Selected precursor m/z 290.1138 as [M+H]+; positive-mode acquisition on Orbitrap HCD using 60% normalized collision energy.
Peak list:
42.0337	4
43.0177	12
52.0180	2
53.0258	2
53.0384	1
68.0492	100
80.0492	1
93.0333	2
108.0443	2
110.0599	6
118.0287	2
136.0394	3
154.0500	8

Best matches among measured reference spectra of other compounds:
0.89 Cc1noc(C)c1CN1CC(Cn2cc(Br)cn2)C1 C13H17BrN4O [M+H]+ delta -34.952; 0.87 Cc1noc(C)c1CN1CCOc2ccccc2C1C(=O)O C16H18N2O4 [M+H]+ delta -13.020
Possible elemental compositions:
C14H15N3O4 (+0.9 ppm), C11H16FN3O5 (-3.0 ppm), C7H12F5N7 (-3.2 ppm), C12H20NO5P (-4.8 ppm); 17 CHNOPSFCl formulas within 5 ppm
Suggest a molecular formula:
C14H15N3O4
Proposed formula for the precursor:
C14H16N3O4+
Q: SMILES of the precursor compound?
N(Cc1c(C)noc1C)C(=O)c1ccc(C(=O)O)c(C)n1
